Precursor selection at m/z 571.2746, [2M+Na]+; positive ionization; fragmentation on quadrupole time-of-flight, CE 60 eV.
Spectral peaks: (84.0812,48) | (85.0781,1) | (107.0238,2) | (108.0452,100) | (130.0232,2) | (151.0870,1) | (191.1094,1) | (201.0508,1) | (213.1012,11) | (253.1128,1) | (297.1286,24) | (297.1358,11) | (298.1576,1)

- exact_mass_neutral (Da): 274.1430
- Ion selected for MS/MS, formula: C28H36N8NaO4+
- For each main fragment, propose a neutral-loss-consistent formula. 108.0452 C6H6NO+; 84.0812 C5H10N+
- Fragment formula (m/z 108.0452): C6H6NO+
- What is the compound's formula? C14H18N4O2
- RDBE: 8
- Structural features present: amide
- Give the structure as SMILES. Cc1nc(C(C)(NC(=O)c2c[nH]cc2C)C2CC2)no1
